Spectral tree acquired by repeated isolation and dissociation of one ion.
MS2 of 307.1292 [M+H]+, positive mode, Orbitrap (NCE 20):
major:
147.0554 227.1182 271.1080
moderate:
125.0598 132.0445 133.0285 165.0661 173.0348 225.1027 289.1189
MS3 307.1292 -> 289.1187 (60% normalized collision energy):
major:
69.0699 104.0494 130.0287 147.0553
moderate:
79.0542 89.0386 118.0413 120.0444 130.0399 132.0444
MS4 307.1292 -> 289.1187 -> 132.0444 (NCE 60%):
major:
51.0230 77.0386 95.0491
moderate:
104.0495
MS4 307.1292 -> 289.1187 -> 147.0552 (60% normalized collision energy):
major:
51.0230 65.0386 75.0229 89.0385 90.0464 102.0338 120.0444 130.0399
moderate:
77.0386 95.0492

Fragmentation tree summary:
C15H19N2O5+ -(H2O)-> C15H17N2O4+ -(C7H11NO3)-> C8H6NO+
C15H19N2O5+ -(H2O)-> C15H17N2O4+ -(C7H10O3)-> C8H7N2O+
Q: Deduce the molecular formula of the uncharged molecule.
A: C15H18N2O5
Q: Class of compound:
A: Benzene and substituted derivatives / Benzoic acids and derivatives
Q: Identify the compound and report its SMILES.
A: O=C(O)CCCCCC(=O)NN=Cc1ccccc1C(=O)O
Q: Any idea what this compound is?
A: IDE1
